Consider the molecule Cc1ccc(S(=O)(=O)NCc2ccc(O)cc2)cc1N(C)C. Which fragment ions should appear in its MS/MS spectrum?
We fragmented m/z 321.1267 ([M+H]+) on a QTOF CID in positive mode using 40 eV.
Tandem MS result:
STRONG [>30%] | 200.062; 215.086 [C9H15N2O2S+]
MEDIUM [5-30%] | 107.050 [C7H7O+]; 120.081 [C8H10N+]; 122.061 [C7H8NO+]; 121.089 [C8H11N+]; 185.051 [C8H11NO2S+]; 106.066 [C7H8N+]; 185.039; 135.105 [C9H13N+]; 134.097 [C9H12N+]; 202.059
WEAK [<5%] | 121.077; 199.054; 186.050; 137.084
CCS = 171.9
